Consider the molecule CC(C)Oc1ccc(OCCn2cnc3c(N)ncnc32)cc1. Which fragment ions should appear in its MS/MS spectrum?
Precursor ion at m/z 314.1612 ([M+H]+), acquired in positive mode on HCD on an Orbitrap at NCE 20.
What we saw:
peak;m/z;интенсивность;отнесение
1;314.161;1000;C16H20N5O2+
2;272.114;306;C13H14N5O2+
3;163.085;51;C7H9N5+
4;136.061;35;C5H6N5+
